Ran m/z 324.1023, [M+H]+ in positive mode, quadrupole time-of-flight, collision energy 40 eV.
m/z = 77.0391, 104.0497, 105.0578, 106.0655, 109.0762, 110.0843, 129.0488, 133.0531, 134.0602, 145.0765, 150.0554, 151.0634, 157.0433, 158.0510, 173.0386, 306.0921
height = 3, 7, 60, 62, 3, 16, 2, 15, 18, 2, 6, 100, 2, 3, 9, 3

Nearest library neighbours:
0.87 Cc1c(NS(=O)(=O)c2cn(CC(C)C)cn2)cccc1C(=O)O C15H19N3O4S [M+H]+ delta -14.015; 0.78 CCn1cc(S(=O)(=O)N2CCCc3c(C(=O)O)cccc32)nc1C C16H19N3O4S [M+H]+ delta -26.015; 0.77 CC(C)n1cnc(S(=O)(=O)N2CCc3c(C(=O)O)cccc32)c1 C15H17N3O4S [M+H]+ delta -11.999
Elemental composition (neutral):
C14H17N3O4S
Report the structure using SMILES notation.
Cc1ccc(NS(=O)(=O)c2c[nH]c(C(C)C)n2)cc1C(=O)O
